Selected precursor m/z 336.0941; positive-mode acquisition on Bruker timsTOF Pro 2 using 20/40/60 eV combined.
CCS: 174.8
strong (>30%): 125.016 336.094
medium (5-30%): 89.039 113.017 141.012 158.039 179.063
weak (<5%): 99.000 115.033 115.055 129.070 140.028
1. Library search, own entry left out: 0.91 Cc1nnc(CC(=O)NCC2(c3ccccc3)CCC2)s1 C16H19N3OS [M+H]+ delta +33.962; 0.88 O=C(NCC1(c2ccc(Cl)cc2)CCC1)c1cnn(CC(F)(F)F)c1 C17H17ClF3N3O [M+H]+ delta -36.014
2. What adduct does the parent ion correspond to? [M+H]+
3. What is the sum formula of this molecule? C16H18ClN3OS
4. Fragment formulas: 158.039 C5H8N3OS+, 141.012 C5H5N2OS+, 140.028 C5H6N3S+, 125.016 C7H6Cl+, 115.033 C4H7N2S+, 113.017 C4H5N2S+, 89.039 C7H5+
5. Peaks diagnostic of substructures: 125.016 = chlorobenzyl
6. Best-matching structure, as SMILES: c1(C2(CNC(=O)Cc3nnc(C)s3)CCC2)ccccc1Cl
